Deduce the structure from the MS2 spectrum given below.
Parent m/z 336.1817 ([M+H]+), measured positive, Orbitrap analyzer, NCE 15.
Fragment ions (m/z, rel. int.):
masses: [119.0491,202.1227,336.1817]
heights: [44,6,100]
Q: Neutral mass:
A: 335.1746
Q: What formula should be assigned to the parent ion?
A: C19H22N5O+
Q: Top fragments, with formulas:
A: 202.1227 C13H16NO+, 119.0491 C8H7O+
Q: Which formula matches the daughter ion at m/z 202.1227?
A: C13H16NO+
Q: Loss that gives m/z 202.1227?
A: C6H6N4
Q: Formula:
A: C19H21N5O
Q: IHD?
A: 12
Q: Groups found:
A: amide, benzene ring, piperidine
Q: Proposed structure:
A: Cc1ccc(C(=O)N2CCC(Nc3ncnn4cccc34)CC2)cc1
Q: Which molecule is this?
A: 1-(4-methylbenzoyl)-N-{pyrrolo[2,1-f][1,2,4]triazin-4-yl}piperidin-4-amine
